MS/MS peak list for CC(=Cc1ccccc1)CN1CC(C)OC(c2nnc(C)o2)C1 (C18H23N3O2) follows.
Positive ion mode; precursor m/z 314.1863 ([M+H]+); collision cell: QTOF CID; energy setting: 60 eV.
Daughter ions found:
          m/z rel. int. [%]
       91.055         100.0
      103.055           2.6
      115.055          11.2
      116.063          19.0
      128.062           4.0
      129.070           9.1
      131.086          15.3
